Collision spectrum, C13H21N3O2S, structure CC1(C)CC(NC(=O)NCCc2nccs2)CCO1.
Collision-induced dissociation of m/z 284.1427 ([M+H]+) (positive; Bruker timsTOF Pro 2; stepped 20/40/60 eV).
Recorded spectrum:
# Peak m/z	rel_int
74.0610	23
95.0862	40
99.0150	26
100.0226	539
112.0225	502
113.0968	23
129.0491	718
130.1235	102
155.0285	999
172.0546	81
284.1436	130
